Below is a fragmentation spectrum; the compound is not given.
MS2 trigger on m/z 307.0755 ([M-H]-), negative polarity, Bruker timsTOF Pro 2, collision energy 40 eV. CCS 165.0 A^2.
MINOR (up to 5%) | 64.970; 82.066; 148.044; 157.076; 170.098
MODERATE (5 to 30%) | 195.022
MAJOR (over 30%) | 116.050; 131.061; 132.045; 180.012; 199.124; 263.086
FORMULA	C14H16N2O4S
SMILES	Cc1cc(S(=O)(=O)N2CCCC(C(=O)O)C2)ccc1C#N
